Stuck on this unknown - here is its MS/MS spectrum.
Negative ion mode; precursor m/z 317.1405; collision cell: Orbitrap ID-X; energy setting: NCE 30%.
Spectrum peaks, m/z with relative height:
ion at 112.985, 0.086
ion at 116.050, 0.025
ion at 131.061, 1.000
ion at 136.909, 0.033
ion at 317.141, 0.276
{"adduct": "[M-H]-", "formula": "C19H18N4O", "smiles": "O=C(NCCn1ccc2ccccc21)Nc1c[nH]c2ccccc12"}
